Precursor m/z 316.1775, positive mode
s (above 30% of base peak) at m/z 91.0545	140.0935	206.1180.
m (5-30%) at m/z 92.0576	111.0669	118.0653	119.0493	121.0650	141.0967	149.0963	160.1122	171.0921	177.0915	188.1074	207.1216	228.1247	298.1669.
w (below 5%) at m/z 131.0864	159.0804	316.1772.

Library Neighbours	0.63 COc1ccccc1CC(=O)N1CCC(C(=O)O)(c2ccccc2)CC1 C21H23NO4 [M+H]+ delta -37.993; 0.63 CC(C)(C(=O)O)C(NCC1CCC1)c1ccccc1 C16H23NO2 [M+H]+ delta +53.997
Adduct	[M+H]+
Neutral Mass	315.1695
Formula	C16H21N5O2
Diagnostic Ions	91.0545 = benzyl/tropylium
Smiles	CC(C)(C(=O)O)C(NCc1nnnn1C1CC1)c1ccccc1
Name	3-{[(1-cyclopropyl-1H-1,2,3,4-tetrazol-5-yl)methyl]amino}-2,2-dimethyl-3-phenylpropanoic acid
Instrument	Bruker timsTOF Pro 2
Collision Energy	20 eV
Ccs	173.1
